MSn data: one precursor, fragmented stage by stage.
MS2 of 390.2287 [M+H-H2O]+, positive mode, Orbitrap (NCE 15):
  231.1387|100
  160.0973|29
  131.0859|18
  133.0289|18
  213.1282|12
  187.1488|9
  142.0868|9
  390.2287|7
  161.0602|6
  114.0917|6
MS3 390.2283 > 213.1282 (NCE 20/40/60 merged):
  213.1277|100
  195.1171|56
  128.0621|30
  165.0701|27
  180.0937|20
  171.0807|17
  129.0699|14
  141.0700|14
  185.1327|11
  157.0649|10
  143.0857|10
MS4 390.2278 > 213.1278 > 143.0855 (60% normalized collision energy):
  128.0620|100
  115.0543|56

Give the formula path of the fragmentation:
C22H32NO5+ -(C7H15NO4)-> C15H17O+ -(C4H6O)-> C11H11+
Molecular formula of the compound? C22H33NO6
State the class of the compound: Naphthofurans
Biosynthetic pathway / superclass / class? Terpenoids > Sesquiterpenoids > Drimane sesquiterpenoids
Can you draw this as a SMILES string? CC(=O)NC(C(=O)OC1CCC(C)(C)C2CC=C3C(=O)OCC3(O)C12C)C(C)C
Compound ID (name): Berkedrimane B
Where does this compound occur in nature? Penicillium solitum
